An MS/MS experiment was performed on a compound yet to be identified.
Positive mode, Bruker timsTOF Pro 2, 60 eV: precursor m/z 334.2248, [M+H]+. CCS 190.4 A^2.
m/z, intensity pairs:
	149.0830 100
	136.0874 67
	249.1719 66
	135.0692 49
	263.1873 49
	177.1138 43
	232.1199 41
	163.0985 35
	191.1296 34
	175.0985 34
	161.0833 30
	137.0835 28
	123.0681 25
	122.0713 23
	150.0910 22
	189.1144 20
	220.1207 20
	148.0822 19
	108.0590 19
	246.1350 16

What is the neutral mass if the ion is [M+H]+? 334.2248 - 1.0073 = 333.2175 Da.
We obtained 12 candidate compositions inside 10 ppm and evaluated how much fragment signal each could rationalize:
C15H32N3O3P -1.8 ppm, 76%
C17H27N5O2 +3.1 ppm, 97%
C16H31NO6 +7.2 ppm, 66%
Selected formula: C17H27N5O2 (error +3.1 ppm, RDBE 7).
Sub-formulas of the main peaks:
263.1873 C14H23N4O+, loss of C3H5NO
249.1719 C13H21N4O+, loss of C4H7NO
232.1199 C11H14N5O+, loss of C6H14O
191.1296 C10H15N4+, loss of C7H13NO2
177.1138 C9H13N4+, loss of C8H15NO2
163.0985 C8H11N4+, loss of C9H17NO2
149.0830 C7H9N4+, loss of C10H19NO2
136.0874 C7H10N3+, loss of C10H18N2O2
135.0692 C6H7N4+, loss of C11H21NO2
Product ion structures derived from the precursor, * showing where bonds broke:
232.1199 *CN(C*)c1cc(N2CCN(C)C(=O)C2)ncn1
Spectrum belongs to 4-[6-(2,6-diethylmorpholin-4-yl)pyrimidin-4-yl]-1-methylpiperazin-2-one (C17H27N5O2); structure given as CCC1CN(c2cc(N3CCN(C)C(=O)C3)ncn2)CC(CC)O1.
